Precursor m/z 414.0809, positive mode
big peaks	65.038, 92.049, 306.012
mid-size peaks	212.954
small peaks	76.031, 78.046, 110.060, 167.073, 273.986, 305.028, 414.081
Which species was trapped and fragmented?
[M+H]+
Which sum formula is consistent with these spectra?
C20H20BrN3O2
Give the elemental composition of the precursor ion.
C20H21BrN3O2+
Which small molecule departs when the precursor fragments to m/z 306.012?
C6H8N2
What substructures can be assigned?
methoxy; secondary amine; benzene ring; pyridine; aryl bromide
Enter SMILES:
COc1cc(CNCc2ccccn2)cc(Br)c1OCc1cccnc1
Library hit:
N-[3-bromo-5-methoxy-4-(3-pyridinylmethoxy)benzyl]-N-(2-pyridinylmethyl)amine
Which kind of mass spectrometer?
Orbitrap ID-X, MSn scans merged into one pseudo-MS2
Which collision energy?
merged NCE 20/30/40/60
